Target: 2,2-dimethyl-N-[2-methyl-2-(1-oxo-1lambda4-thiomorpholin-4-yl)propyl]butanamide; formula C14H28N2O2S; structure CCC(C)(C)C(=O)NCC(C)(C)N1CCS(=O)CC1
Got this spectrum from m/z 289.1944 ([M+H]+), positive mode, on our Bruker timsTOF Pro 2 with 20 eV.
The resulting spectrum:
- medium (5–30 %): 120.048 / 71.086
- strong (> 30 %): 170.154 / 289.195
CCS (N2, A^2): 169.2
